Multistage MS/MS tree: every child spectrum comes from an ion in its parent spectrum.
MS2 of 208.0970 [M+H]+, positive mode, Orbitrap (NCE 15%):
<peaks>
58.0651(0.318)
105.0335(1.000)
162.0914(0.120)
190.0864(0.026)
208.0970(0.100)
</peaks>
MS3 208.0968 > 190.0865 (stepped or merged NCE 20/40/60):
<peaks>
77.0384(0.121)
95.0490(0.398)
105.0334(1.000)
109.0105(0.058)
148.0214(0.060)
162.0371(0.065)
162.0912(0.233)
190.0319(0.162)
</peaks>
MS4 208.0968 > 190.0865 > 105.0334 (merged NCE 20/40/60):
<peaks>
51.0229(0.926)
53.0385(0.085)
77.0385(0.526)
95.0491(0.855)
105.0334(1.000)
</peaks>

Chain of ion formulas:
C11H14NO3+ -(H2O)-> C11H12NO2+ -(C4H7NO)-> C7H5O+
{"formula": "C11H13NO3", "smiles": "CC(C)(NC(=O)c1ccccc1)C(=O)O", "name": "N-benzoyl-2-methylalanine"}
